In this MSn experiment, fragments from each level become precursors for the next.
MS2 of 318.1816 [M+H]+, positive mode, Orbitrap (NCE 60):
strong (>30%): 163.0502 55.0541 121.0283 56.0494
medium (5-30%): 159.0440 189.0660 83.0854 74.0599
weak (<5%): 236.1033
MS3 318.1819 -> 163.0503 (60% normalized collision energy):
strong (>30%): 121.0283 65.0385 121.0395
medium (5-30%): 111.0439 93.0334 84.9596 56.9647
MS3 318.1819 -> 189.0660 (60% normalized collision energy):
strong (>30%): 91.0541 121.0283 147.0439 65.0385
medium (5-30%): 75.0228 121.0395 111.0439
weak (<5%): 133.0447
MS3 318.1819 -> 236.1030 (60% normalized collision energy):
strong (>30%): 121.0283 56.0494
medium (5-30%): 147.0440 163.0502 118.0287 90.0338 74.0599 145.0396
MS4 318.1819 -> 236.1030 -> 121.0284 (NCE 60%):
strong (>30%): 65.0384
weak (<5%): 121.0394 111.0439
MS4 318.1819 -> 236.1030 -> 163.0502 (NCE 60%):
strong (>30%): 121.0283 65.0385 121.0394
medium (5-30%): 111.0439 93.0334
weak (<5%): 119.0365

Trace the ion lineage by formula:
C17H24N3O3+ -(C9H17NO)-> C8H7N2O2+
C17H24N3O3+ -(C7H15NO)-> C10H9N2O2+
C17H24N3O3+ -(C6H10)-> C11H14N3O3+ -(C3H7NO)-> C8H7N2O2+
Question: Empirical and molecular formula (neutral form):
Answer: C17H23N3O3
Question: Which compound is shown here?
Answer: 1-(cyclohexylamino)-3-[4-(1,3,4-oxadiazol-2-yl)phenoxy]propan-2-ol
Question: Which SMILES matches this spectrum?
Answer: c1cc(OCC(O)CNC2CCCCC2)ccc1-c1nnco1
